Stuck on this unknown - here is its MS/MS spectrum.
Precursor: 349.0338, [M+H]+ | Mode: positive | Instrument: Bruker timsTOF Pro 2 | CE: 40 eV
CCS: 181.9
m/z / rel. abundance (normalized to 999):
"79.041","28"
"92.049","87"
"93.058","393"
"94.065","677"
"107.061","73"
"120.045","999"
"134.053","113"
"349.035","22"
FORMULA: C16H14BrFN2O
SMILES: O=C(Cc1ccncc1)NC1CC1c1ccc(Br)c(F)c1
